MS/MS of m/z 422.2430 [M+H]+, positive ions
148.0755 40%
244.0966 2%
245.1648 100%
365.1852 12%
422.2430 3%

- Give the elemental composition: C25H31N3O3
- Precursor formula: C25H32N3O3+
- Top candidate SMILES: c1cc(N(C)C)ccc1C(=O)N1CCCC(COc2ccc(C(=O)NC3CC3)cc2)C1
- So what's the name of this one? N-CYCLOPROPYL-4-({1-[4-(DIMETHYLAMINO)BENZOYL]PIPERIDIN-3-YL}METHOXY)BENZAMIDE
- Instrument: Orbitrap ID-X
- Collision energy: NCE 30
